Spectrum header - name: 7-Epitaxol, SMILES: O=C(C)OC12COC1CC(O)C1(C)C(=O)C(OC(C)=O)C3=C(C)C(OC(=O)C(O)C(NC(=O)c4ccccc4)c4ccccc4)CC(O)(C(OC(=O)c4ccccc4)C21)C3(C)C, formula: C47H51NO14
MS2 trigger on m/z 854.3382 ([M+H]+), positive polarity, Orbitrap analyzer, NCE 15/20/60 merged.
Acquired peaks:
327.1599:123 309.1494:142 286.1081:307[C16H16NO4+] 281.1545:98 268.0974:162[C16H14NO3+] 240.1023:275[C15H14NO2+] 122.0598:165[C7H8NO+] 105.0697:136 105.0333:999[C7H5O+] 95.0489:307[C6H7O+] 91.0540:164[C7H7+] 77.0384:77[C6H5+]
